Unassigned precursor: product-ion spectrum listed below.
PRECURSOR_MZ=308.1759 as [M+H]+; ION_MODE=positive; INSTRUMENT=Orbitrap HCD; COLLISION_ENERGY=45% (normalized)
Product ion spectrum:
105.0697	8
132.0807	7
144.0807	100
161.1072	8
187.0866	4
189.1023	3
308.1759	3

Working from [M+H]+: M = 308.1759 - 1.0073 = 307.1686 Da.
For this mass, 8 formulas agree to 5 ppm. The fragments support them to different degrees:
C19H21N3O +0.5 ppm, 100%
C9H19F2N9O +1.8 ppm, 94%
C16H22FN3O2 -3.2 ppm, 100%
C14H21F4N3 +4.8 ppm, 6%
C17H26NO2P -4.9 ppm, 89%
Rather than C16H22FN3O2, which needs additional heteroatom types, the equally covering C19H21N3O is selected (+0.5 ppm, RDBE 11).
MS2 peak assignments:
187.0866 C11H11N2O+, loss of C8H11N
161.1072 C10H13N2+, loss of C9H9NO
144.0807 C10H10N+, loss of C9H12N2O
132.0807 C9H10N+, loss of C10H12N2O
105.0697 C8H9+, loss of C11H13N3O
Best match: CC(NC(=O)N1CCC2Cc3ncccc3C21)c1ccccc1 [C19H21N3O]
